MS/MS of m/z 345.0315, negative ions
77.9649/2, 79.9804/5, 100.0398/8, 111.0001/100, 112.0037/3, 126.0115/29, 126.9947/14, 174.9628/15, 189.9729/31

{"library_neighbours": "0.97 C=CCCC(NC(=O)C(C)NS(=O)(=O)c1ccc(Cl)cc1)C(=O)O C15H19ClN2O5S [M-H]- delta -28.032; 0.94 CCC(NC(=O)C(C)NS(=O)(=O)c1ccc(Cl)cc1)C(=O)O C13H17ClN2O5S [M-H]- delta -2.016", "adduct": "[M-H]-", "candidate_formulas": "C16H12Cl2N4O (-0.1 ppm), C13H15ClN2O5S (-0.7 ppm), C11H8F2N4O7 (+7.7 ppm), C15H13ClF2O5 (-9.2 ppm); 135 CHNOPSFCl formulas within 10 ppm", "formula": "C13H15ClN2O5S", "groups": "carboxylic acid, amide, sulfonamide, benzene ring, aryl chloride", "smiles": "CC(NS(=O)(=O)c1ccc(Cl)cc1)C(=O)NC1(C(=O)O)CC1", "instrument": "Bruker timsTOF Pro 2", "collision_energy": "60 eV", "ccs": "173.2"}
